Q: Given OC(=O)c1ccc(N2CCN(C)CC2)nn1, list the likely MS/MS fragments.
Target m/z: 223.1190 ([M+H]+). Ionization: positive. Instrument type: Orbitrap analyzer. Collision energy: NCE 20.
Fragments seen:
LARGE [30-100%]: m/z 223.119
MEDIUM [5-30%]: m/z 97.076; 95.060; 85.076; 166.061; 179.129; 124.087; 122.071; 70.065
SMALL [0-5%]: m/z 177.102; 56.049; 101.107; 99.092; 148.087; 58.065; 84.081
